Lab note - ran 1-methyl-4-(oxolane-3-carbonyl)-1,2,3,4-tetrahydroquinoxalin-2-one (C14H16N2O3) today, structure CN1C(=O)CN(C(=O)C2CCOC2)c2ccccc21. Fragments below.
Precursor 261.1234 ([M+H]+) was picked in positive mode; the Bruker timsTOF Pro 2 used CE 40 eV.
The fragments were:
strong (>30%): 187.0868 [C11H11N2O+] 163.0870 [C9H11N2O+] 161.0713 [C9H9N2O+] 147.0912 [C9H11N2+] 146.0845 [C9H10N2+] 145.0764 [C9H9N2+] 135.0918 [C8H11N2+] 133.0767 [C8H9N2+] 132.0683 [C8H8N2+]
medium (5-30%): 215.0813 [C12H11N2O2+] 202.0740 [C11H10N2O2+] 201.0663 [C11H9N2O2+] 199.0880 [C12H11N2O+] 186.0792 [C11H10N2O+] 185.0710 [C11H9N2O+] 173.0715 [C10H9N2O+] 159.0917 [C10H11N2+] 120.0681 [C7H8N2+] 119.0609 [C7H7N2+] 107.0740 [C7H9N+]
Ion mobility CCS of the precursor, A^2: 156.3
